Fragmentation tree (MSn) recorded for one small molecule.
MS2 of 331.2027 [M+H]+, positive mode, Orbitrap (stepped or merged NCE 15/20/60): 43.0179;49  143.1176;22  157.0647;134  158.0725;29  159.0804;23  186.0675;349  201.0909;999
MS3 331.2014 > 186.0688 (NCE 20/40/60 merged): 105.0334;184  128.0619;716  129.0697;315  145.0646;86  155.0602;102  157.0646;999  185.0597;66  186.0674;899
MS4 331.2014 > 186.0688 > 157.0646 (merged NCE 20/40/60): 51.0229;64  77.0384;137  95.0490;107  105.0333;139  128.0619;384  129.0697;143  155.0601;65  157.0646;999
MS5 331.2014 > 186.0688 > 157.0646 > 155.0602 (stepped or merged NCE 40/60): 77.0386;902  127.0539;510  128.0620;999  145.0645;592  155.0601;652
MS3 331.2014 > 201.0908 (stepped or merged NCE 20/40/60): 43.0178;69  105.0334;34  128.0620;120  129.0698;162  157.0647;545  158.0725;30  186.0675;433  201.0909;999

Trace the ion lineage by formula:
C19H27N2O3+ -(C7H17N2O)-> C12H10O2+ -(CHO)-> C11H9O+
C19H27N2O3+ -(C6H14N2O)-> C13H13O2+
Determine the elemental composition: C19H26N2O3. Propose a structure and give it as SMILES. CC(O)c1ccc(-c2ccc(CNCCN3CCOCC3)o2)cc1. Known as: 1-{4-[5-({[2-(morpholin-4-yl)ethyl]amino}methyl)furan-2-yl]phenyl}ethanol.
